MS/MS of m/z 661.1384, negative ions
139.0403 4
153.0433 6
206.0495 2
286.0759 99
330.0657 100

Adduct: [2M-H]-
Formula: C13H17NO7S
Fragments: 330.0657 C13H16NO7S-, 286.0759 C12H16NO5S-, 139.0403 C7H7O3-
Smiles: c1c(S(=O)(=O)N2CCCC(C(=O)O)C2)oc(C)c1C(=O)OC
Name: (3R)-1-{[4-(methoxycarbonyl)-5-methylfuran-2-yl]sulfonyl}piperidine-3-carboxylic acid
Instrument: Bruker timsTOF Pro 2
Collision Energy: stepped 20/40/60 eV
Ccs: 230.9
